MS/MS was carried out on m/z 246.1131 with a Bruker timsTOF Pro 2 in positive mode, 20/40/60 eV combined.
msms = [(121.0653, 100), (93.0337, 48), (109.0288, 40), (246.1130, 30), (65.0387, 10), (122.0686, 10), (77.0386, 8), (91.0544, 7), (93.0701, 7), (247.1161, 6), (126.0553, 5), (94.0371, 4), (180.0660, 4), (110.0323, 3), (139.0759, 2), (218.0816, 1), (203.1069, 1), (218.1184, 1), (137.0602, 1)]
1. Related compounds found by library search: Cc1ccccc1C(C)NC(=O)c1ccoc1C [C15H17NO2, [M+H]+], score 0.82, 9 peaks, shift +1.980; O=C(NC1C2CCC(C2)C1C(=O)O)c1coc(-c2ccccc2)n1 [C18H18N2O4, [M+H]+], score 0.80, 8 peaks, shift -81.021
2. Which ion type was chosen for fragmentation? [M+H-CH3OH]+
3. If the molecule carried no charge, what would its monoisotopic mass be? 277.1314
4. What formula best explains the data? C15H19NO4
5. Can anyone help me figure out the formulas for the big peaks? 121.0653 C8H9O+; 109.0288 C6H5O2+; 93.0337 C6H5O+
6. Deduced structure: COC(=O)C1C2CCC(C2)C1NC(=O)c1ccc(C)o1
7. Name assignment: methyl 3-(5-methylfuran-2-amido)bicyclo[2.2.1]heptane-2-carboxylate
